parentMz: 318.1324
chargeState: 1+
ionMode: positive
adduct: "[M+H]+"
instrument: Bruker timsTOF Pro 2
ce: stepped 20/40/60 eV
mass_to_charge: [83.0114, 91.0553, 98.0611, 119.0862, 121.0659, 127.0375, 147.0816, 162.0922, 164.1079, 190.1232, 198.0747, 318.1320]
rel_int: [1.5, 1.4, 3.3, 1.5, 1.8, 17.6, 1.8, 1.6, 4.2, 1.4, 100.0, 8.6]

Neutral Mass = 317.1239
Precursor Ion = C15H19F3NO3+
Fragments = 198.0747 C7H11F3NO2+; 127.0375 C4H6F3O+; 98.0611 C5H8NO+
Formula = C15H18F3NO3
Rdbe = 6
Groups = amide, benzene ring, trifluoromethyl
Smiles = Cc1ccc2c(c1)CN(C(=O)C(C)OCC(F)(F)F)CCO2
